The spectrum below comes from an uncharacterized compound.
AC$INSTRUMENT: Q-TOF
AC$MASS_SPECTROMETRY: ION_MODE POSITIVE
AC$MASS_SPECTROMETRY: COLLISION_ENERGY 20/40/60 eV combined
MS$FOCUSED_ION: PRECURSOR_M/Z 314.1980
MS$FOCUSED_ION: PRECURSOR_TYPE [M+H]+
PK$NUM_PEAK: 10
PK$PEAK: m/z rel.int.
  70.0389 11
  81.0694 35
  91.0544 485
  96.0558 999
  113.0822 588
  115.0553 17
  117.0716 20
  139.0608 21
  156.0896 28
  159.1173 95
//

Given [M+H]+, one obtains M = 314.1980 - 1.0073 = 313.1907 Da.
Entry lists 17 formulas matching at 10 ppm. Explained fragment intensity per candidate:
C17H23N5O +1.5 ppm, 99%
C14H24FN5O2 -2.2 ppm, 98%
C15H28N3O2P -3.8 ppm, 72%
C14H27N5OS -9.3 ppm, 98%
Top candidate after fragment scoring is C17H23N5O at +1.5 ppm with RDBE 9.
Reading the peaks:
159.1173 C12H15+, loss of C5H9N5O
113.0822 C4H9N4+, loss of C13H15NO
96.0558 C4H6N3+, loss of C13H18N2O
91.0544 C7H7+, loss of C10H17N5O; benzyl/tropylium
81.0694 C6H9+, loss of C11H15N5O
Result: 1-[cyclopentyl(phenyl)methyl]-3-[1-(1H-1,2,4-triazol-3-yl)ethyl]urea | C17H23N5O | CC(NC(=O)NC(c1ccccc1)C1CCCC1)c1nc[nH]n1
